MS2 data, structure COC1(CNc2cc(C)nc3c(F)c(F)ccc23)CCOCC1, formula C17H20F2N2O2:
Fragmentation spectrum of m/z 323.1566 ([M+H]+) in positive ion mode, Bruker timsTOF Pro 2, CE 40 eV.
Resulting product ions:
# Mass	Relative	label
291.131	100	C16H17F2N2O+
195.073	98	C10H9F2N2+
261.120	95	C15H15F2N2+
263.100	79	C14H13F2N2O+
207.073	61	C11H9F2N2+
97.065	60	C6H9O+
179.055	25	C10H7F2N+
79.055	15
245.090	14	C14H11F2N2+
194.067	13	C10H8F2N2+
67.055	11	C5H7+
235.105	8	C13H13F2N2+
